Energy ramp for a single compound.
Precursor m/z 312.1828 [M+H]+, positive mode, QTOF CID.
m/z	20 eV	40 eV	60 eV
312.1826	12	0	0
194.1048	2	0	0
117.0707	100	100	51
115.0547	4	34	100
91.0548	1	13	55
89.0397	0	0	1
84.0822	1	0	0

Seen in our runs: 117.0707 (C9H9+) tops the low-energy scan, 115.0547 (C9H7+) tops the high-energy scan.
Q: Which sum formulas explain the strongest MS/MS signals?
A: 117.0707 C9H9+, 115.0547 C9H7+, 91.0548 C7H7+
Q: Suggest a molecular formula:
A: C17H21N5O
Q: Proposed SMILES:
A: NC(=O)c1ncn(C2CCCN(CC=Cc3ccccc3)C2)n1
